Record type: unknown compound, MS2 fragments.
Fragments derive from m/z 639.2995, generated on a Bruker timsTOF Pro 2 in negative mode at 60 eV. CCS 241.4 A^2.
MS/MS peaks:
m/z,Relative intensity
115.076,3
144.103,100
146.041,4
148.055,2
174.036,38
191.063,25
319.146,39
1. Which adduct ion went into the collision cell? [2M-H]-
2. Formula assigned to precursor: C34H41F2N4O6-
3. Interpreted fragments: 191.063 C10H8FN2O-; 174.036 C10H5FNO-; 146.041 C9H5FN-; 144.103 C7H14NO2-; 115.076 C6H11O2-
4. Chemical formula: C17H21FN2O3
5. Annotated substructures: carboxylic acid, amide, benzene ring, indole, aryl fluoride
6. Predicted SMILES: CCC(CC)(CNC(=O)Cc1c[nH]c2ccc(F)cc12)C(=O)O
